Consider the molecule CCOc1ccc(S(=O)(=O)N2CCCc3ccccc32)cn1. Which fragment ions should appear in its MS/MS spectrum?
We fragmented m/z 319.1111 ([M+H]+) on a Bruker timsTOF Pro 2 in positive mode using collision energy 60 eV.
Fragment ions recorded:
m/z 76.0196 3 <C5H2N+>, 77.0271 15 <C5H3N+>, 95.0375 100 <C5H5NO+>, 105.0709 4 <C8H9+>, 115.0554 7 <C9H7+>, 117.0584 23 <C8H7N+>, 123.0690 6 <C7H9NO+>, 130.0661 6 <C9H8N+>, 131.0730 3 <C9H9N+>, 132.0817 55 <C9H10N+>, 160.0074 5 <C5H6NO3S+>
Ion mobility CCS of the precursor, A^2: 171.9
